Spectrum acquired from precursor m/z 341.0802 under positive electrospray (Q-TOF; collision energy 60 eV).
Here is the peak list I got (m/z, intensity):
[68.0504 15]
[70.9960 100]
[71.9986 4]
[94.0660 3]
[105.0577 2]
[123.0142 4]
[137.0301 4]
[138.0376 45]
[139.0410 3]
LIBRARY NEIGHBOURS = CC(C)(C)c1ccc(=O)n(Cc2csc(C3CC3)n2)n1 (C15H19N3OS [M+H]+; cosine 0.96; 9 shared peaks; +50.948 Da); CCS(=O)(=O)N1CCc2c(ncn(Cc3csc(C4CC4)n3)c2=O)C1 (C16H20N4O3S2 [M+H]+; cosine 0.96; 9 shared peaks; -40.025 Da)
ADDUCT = [M+H]+
FORMULA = C13H11F3N6S
PRECURSOR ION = C13H12F3N6S+
FRAGMENTS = 138.0376 C7H8NS+
SMILES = FC(F)(F)c1cc(NCc2csc(C3CC3)n2)n2ncnc2n1
